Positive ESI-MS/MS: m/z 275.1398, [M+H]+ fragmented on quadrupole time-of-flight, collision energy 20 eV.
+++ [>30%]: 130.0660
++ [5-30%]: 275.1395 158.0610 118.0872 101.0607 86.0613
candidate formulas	C8H18N8OS (+0.3 ppm), C15H18N2O3 (+2.8 ppm), C11H22F3O2P (+5.7 ppm), C10H19ClN6O (+6.0 ppm), C10H18F4N2O2 (+7.6 ppm); 19 CHNOPSFCl formulas within 10 ppm
formula	C15H18N2O3
diagnostic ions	130.0660 = indolylmethyl (quinolinium)
smiles	C(CNC(=O)Cc1c[nH]c2ccccc12)CC(=O)OC
